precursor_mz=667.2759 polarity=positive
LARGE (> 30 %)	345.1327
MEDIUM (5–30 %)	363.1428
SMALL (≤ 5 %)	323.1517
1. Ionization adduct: [2M+Na]+
2. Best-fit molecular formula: C18H18N4O2
3. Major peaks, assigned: 345.1327 C18H18N4NaO2+
4. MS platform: Bruker timsTOF Pro 2
5. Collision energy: 40 eV
6. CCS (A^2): 267.4
